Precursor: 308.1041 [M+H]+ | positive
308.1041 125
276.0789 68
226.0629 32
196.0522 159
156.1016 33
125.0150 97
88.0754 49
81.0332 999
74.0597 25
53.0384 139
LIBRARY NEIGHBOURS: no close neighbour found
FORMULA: C16H18ClNO3
FRAGMENTS: 276.0789 C15H15ClNO2+, 226.0629 C11H13ClNO2+, 196.0522 C10H11ClNO+, 156.1016 C8H14NO2+, 125.0150 C7H6Cl+, 88.0754 C4H10NO+, 81.0332 C5H5O+, 53.0384 C4H5+
NEUTRAL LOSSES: CH4O (methanol) to 276.0789
RDBE: 8
SMILES: COCCN(Cc1ccoc1)C(=O)Cc1ccccc1Cl
INSTRUMENT: Orbitrap ID-X
COLLISION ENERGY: stepped or merged NCE 15/20/60
